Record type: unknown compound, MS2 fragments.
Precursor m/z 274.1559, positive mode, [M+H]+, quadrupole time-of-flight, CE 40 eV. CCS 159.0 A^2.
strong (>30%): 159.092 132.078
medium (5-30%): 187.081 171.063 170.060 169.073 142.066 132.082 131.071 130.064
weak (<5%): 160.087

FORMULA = C15H19N3O2
SMILES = CC(=O)NC(Cc1c[nH]c2ccccc12)C(=O)N(C)C
